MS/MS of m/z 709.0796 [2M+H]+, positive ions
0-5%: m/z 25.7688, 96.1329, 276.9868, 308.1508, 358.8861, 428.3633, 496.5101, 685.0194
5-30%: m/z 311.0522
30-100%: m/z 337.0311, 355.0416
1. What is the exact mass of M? 354.0344
2. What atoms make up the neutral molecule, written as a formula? C14H14N2O5S2
3. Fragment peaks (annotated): 355.0416 C14H15N2O5S2+, 337.0311 C14H13N2O4S2+
4. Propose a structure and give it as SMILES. S(=O)(=O)(Nc1ccc(NC(C)=O)cc1)c1cc(C)c(C(=O)O)s1
5. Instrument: Bruker timsTOF Pro 2
6. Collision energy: 20 eV
7. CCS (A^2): 241.7
